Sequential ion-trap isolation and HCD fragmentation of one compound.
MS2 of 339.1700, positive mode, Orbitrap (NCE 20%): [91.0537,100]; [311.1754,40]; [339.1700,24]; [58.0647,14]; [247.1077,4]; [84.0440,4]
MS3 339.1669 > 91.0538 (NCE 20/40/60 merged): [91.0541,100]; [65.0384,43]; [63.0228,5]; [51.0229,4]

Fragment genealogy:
C20H23N2O3+ -(C13H16N2O3)-> C7H7+
Adduct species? [M+H]+
Molecular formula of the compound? C20H22N2O3
Canonical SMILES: CCOc1ccc(N2C(=O)CC(N(C)Cc3ccccc3)C2=O)cc1
